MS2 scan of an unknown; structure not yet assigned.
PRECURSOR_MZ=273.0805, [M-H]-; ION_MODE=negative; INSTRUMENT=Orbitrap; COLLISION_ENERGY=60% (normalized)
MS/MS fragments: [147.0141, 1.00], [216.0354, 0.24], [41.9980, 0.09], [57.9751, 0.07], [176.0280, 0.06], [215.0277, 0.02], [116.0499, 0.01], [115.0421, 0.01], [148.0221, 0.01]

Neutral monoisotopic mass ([M-H]-): 273.0805 + 1.0073 = 274.0878 Da
17 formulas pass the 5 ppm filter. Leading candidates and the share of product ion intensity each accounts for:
C8H14F4N4S +0.9 ppm, 71%
C13H14N4OS -3.9 ppm, 100%
C7H13F3N4O4 -4.1 ppm, 95%
Formula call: C13H14N4OS | -3.9 ppm | RDBE 9
Working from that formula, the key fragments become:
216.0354 C11H8N2OS-, loss of C2H5N2
176.0280 C8H6N3S-, loss of C5H7NO
41.9980 CNO-, loss of C12H13N3S; cyanate
Fragment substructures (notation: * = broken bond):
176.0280 *Nc1snnc1-c1ccccc1
Structure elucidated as c1(NC(=O)C2CCCN2)snnc1-c1ccccc1; its formula is C13H14N4OS.
